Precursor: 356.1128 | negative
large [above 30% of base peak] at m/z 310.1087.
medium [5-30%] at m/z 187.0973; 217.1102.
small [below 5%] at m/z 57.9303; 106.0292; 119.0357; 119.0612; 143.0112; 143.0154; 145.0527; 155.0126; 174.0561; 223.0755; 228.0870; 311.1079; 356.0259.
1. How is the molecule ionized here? [M+HCOO]-
2. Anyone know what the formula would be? C13H18ClN5O2
3. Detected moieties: amide; pyrrolidine; pyrimidine; aryl chloride
4. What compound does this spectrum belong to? (3aR,7aR)-2-(6-amino-5-chloropyrimidin-4-yl)-N-methyl-octahydropyrano[3,4-c]pyrrole-7a-carboxamide
5. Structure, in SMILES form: CNC(=O)C12CCOCC1CN(c1ncnc(N)c1Cl)C2
6. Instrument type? Bruker timsTOF Pro 2
7. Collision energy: 20/40/60 eV combined
8. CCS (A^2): 181.0
